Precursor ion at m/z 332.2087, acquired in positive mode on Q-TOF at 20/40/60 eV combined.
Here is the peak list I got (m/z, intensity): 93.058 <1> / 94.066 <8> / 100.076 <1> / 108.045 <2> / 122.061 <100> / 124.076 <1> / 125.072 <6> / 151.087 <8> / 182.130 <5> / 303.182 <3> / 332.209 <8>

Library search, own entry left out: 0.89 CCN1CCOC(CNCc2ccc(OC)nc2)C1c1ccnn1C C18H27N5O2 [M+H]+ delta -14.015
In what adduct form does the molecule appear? [M+H]+
Which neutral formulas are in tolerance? C17H25N5O2 (+1.8 ppm), C16H29NO6 (+5.8 ppm), C14H26F5N3 (-9.9 ppm); 17 CHNOPSFCl formulas within 10 ppm
Formula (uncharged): C17H25N5O2
Structure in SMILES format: COc1ccc(CNCC2OCCN(C)C2c2ccnn2C)cn1
Exam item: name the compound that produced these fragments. [(6-methoxypyridin-3-yl)methyl]({[(2S,3S)-4-methyl-3-(1-methyl-1H-pyrazol-5-yl)morpholin-2-yl]methyl})amine
